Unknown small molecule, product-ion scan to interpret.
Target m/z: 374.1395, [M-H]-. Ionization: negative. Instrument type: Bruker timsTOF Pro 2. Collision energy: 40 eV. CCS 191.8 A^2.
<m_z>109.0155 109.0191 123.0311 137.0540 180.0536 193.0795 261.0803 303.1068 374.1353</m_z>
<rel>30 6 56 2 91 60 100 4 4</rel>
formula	C18H22ClN5O2
rdbe	10
smiles	n1(CC(=O)NC)cnc(NC(=O)C2(c3cccc(Cl)c3)CCCCC2)n1
